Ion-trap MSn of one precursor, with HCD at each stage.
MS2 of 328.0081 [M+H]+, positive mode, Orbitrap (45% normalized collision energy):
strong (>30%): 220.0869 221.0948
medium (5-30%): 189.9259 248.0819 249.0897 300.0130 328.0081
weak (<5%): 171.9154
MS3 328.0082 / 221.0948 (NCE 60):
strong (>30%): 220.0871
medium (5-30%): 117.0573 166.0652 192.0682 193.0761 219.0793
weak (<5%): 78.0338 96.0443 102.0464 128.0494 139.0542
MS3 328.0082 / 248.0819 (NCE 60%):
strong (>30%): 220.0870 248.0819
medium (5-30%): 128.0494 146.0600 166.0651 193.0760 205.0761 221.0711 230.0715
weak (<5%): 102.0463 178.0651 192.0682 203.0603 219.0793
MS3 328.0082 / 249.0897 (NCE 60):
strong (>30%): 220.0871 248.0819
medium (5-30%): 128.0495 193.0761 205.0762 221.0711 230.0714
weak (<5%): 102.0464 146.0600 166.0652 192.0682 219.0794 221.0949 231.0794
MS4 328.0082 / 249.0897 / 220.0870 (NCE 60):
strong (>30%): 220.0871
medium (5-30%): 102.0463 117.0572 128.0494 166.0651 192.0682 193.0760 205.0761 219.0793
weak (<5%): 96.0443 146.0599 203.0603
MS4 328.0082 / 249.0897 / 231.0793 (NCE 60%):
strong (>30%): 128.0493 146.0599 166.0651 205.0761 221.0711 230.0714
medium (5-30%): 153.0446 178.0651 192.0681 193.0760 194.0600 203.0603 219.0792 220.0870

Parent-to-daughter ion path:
C15H11BrN3O+, minus CBrO gives C14H11N3+
C15H11BrN3O+, minus BrH gives C15H10N3O+
C15H11BrN3O+, minus Br gives C15H11N3O+, minus CHO gives C14H10N3+
C15H11BrN3O+, minus Br gives C15H11N3O+, minus H2O gives C15H9N3+
Question: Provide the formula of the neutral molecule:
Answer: C15H10BrN3O
Question: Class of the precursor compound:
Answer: Indoles
Question: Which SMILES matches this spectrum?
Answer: O=C1Cc2c([nH]c3ccc(Br)cc23)-c2ncccc2N1
Question: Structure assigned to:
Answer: 1-Azakenpaullone
